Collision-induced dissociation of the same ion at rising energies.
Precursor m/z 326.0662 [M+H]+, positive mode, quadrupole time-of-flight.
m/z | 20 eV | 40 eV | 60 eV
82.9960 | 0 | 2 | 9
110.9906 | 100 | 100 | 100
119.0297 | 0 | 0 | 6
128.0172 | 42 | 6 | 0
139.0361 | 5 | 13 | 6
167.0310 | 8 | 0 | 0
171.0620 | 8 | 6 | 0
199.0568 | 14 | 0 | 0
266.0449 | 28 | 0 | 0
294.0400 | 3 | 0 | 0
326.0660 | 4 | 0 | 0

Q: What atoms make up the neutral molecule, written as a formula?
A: C15H13F2NO3S
Q: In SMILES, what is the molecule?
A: COC(=O)C(C)(NC(=O)c1cccs1)c1cc(F)ccc1F
